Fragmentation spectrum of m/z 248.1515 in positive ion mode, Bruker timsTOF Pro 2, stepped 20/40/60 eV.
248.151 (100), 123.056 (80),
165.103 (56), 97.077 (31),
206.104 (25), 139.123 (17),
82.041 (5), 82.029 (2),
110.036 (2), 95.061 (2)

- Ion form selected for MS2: [M+H]+
- Mass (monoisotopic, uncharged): 247.1433
- Suggest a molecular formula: C12H17N5O
- In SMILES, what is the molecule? CCCn1nc(C)c(C(=O)Nc2cn[nH]c2)c1C
